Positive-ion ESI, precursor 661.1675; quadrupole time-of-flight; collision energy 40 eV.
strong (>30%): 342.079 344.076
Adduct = [2M+Na]+
Formula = C16H15ClFN3O
